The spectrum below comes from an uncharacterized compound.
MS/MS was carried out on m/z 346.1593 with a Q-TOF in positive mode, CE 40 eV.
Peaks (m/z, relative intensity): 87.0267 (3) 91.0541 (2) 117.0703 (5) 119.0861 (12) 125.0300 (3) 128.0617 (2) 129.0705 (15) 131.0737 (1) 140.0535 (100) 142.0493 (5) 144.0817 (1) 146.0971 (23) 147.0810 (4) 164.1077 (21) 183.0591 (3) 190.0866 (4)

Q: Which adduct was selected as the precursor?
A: [M+H]+
Q: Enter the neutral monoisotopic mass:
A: 345.1511
Q: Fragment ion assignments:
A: 164.1077 C10H14NO+, 146.0971 C10H12N+, 140.0535 C7H10NS+
Q: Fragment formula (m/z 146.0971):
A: C10H12N+
Q: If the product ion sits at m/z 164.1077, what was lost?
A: C8H10N2OS
Q: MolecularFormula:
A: C18H23N3O2S
Q: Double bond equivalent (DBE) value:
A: 9
Q: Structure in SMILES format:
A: CCc1cnc(C(C)NC(=O)N2CCc3ccccc3C2CO)s1
